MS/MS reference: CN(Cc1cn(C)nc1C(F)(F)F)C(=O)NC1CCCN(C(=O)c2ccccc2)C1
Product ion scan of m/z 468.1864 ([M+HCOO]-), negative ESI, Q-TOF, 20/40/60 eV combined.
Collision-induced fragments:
Intense (above 30% of base peak):
422.1821 [C20H23F3N5O2-]
Moderate (5-30%):
149.0336 [C5H4F3N2-]
Faint (below 5%):
192.0753 [C7H9F3N3-] / 229.0987 [C13H13N2O2-]
